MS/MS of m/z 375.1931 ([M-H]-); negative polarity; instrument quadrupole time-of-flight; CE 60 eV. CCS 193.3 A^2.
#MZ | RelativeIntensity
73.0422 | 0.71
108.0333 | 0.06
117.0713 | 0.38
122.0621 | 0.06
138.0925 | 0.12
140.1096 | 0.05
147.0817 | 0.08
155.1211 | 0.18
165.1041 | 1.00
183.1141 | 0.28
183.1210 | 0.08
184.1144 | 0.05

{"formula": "C20H28N2O5", "smiles": "COc1cccc(C(C)(CC(=O)O)NC(=O)CN2CCCCCCC2=O)c1"}
